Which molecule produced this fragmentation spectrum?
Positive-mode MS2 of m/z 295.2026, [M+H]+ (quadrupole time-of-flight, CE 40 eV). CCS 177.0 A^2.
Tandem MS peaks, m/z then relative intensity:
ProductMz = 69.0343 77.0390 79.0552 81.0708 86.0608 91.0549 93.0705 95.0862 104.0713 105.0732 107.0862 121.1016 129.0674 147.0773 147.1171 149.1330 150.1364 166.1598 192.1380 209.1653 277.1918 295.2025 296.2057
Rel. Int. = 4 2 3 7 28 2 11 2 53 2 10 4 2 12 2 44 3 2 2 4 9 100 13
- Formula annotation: C16H26N2O3
- Does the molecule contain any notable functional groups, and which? alcohol; urea
- What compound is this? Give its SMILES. OC1COCC1NC(=O)NCC1C2CC3CC(C2)CC1C3
